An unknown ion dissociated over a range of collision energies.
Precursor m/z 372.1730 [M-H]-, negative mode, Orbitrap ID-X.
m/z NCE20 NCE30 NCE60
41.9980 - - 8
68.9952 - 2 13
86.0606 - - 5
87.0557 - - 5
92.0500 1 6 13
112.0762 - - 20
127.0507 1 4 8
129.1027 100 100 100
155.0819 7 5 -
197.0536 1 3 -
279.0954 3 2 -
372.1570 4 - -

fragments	129.1027 C6H13N2O-, 112.0762 C6H10NO-, 92.0500 C6H6N-
formula	C20H24FN3O3
smiles	CCCNC(=O)C(C)NC(=O)NCc1cccc(Oc2ccccc2F)c1
